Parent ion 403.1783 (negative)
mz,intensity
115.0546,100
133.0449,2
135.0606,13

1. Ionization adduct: [M+HCOO]-
2. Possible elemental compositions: C19H23FN4O2 (-1.1 ppm), C21H27ClN2O (-3.1 ppm), C10H26N6O8 (-3.1 ppm), C18H28ClFN2O2 (-6.2 ppm); 57 CHNOPSFCl formulas within 10 ppm
3. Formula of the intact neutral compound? C19H23FN4O2
4. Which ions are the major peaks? 135.0606 C9H8F-; 115.0546 C9H7-
5. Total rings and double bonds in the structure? 10
6. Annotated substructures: amide; alcohol; benzene ring; aryl fluoride
7. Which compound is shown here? 4-(2-fluorophenyl)-N-{[(1R,2R,4S)-2-hydroxy-4-(4-methyl-4H-1,2,4-triazol-3-yl)cyclopentyl]methyl}but-3-enamide
8. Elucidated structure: Cn1cnnc1C1CC(O)C(CNC(=O)CC=Cc2ccccc2F)C1
9. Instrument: Bruker timsTOF Pro 2
10. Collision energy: 60 eV
11. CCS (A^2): 192.6
